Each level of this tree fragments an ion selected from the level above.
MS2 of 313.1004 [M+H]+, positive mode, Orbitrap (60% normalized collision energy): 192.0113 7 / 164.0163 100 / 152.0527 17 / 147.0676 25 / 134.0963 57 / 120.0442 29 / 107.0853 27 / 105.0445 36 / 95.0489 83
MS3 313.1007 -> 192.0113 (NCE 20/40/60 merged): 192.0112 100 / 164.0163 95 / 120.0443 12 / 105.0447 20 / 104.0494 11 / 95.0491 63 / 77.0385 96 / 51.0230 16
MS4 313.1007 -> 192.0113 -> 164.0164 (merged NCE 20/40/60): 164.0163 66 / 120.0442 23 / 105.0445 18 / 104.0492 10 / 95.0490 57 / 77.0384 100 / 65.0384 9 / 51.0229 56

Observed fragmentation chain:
C17H17N2O2S+ -(C8H11N)-> C9H6NO2S+ -(CO)-> C8H6NOS+
formula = C17H16N2O2S
smiles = Cc1cc(C)cc(NC(=O)CSc2nc3ccccc3o2)c1
